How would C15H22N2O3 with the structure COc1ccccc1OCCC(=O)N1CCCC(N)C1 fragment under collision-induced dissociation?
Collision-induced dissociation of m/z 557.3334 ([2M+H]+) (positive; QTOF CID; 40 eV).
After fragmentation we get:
ms2 = [
    (84.081,10,"C5H10N+"),
    (155.119,15,"C8H15N2O+"),
    (262.145,17,"C15H20NO3+"),
    (279.170,100,"C15H23N2O3+")
]
CCS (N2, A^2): 219.3
